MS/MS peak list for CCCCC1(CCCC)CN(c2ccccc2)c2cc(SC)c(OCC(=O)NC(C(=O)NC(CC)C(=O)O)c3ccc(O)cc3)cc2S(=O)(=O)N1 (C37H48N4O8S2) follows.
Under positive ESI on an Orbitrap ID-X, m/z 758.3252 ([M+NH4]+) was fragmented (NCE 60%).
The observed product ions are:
over 30%: 98.0963 [C6H12N+] 162.0913 [C10H12NO+] 195.0678 240.0477 [C14H10NOS+] 241.0557
5 to 30%: 107.0490 [C7H7O+] 154.1589 [C10H20N+] 260.0199 [C13H10NOS2+]
